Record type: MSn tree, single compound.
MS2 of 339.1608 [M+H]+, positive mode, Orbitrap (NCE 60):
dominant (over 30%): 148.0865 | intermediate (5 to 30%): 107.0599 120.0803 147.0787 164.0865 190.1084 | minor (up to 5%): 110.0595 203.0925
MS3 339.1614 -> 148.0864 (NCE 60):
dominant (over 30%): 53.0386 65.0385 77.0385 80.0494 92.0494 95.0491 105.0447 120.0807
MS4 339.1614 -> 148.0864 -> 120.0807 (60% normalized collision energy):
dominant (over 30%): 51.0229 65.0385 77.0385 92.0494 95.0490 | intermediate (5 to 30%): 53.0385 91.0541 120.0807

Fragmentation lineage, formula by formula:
C19H20FN4O+ -(C11H10FNO)-> C8H10N3+ -(N2)-> C8H10N+
1. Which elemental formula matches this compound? C19H19FN4O
2. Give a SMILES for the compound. Cc1cc(C(=O)N2CCc3cc(F)cc(C)c3C2)c2c(C)[nH]nc2n1
